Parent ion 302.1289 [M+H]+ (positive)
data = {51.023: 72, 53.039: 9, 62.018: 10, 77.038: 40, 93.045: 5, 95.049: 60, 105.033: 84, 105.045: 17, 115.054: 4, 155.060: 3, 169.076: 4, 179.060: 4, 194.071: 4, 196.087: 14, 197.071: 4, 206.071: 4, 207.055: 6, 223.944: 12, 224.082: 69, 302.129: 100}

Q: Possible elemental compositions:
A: C19H15N3O (+0.4 ppm), C11H17ClFN7 (-0.6 ppm), C7H18F2N7O2P (-3.8 ppm); 18 CHNOPSFCl formulas within 5 ppm
Q: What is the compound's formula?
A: C19H15N3O
Q: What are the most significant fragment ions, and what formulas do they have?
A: 224.082 C13H10N3O+, 196.087 C12H10N3+, 105.045 C6H5N2+, 105.033 C7H5O+, 77.038 C6H5+
Q: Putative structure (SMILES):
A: Cc1c(C#N)c(N)c(C(=O)c2ccccc2)n1-c1ccccc1
Q: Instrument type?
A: Orbitrap ID-X, MSn scans merged into one pseudo-MS2
Q: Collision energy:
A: merged NCE 20/40/45/60
